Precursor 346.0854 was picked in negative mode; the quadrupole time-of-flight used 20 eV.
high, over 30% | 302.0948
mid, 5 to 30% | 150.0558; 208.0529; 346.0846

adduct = [M-H]-
neutral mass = 347.0924
formula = C18H18ClNO4
fragments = 302.0948 C17H17ClNO2-; 208.0529 C11H11ClNO-; 150.0558 C8H8NO2-
neutral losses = CO2 (carbon dioxide) to 302.0948
rdbe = 10
name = 5-({1-[1-(4-chlorophenyl)cyclopropyl]-N-methylformamido}methyl)-2-methylfuran-3-carboxylic acid
smiles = Cc1oc(CN(C)C(=O)C2(c3ccc(Cl)cc3)CC2)cc1C(=O)O
